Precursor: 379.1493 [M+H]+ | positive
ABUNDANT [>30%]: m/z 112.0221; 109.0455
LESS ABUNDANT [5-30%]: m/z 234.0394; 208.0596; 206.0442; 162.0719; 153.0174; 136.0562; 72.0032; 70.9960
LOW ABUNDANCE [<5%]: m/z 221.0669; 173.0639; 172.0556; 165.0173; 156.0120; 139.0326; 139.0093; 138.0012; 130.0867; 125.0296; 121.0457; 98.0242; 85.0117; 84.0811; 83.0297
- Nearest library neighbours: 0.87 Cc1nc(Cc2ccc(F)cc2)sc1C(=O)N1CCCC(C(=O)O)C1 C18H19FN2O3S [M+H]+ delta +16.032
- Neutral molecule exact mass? 378.1413
- What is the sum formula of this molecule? C19H23FN2O3S
- Do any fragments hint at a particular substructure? 109.0455 = fluorobenzyl
- Suggested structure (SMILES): Cc1nc(Cc2ccc(F)cc2)sc1C(=O)N(CCC(=O)O)CC(C)C
- Putative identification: 3-(1-{2-[(4-fluorophenyl)methyl]-4-methyl-1,3-thiazol-5-yl}-N-(2-methylpropyl)formamido)propanoic acid
- Instrument: Bruker timsTOF Pro 2
- Collision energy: 60 eV
- Collision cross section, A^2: 190.9
